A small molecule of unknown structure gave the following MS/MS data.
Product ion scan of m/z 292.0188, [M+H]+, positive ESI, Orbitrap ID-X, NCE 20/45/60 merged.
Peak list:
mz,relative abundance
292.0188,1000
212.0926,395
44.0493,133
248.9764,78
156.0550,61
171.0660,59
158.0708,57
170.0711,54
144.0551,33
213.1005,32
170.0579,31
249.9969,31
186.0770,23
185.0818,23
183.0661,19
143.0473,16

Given [M+H]+, one obtains M = 292.0188 - 1.0073 = 291.0115 Da.
Allowing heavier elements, C11H10BrN5 fits at -1.5 ppm (RDBE 9).
Peak-by-peak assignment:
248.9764 C9H6BrN4+, loss of C2H5N
213.1005 C11H11N5+, loss of a bromine radical (Br)
212.0926 C11H10N5+, loss of hydrogen bromide (BrH)
171.0660 C9H7N4+, loss of C2H4BrN
170.0579 C9H6N4+, loss of C2H5BrN
144.0551 C8H6N3+, loss of C3H5BrN2
44.0493 C2H6N+, loss of C9H5BrN4
Likely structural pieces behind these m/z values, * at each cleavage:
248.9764 *N=C(*)Nc1ccc2nccnc2c1Br
213.1005 *c1c(NC2=NCCN2)ccc2nccnc12
212.0926 *c1c(NC2=NCCN2)ccc2nccnc12
144.0551 *Nc1ccc2nccnc2c1*
So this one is brimonidine, C11H10BrN5, with SMILES Brc1c(NC2=NCCN2)ccc2nccnc12.
